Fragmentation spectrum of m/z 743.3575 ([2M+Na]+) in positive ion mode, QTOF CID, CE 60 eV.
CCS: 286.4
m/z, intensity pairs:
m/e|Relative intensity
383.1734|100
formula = C23H24N2O2
fragments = 383.1734 C23H24N2NaO2+
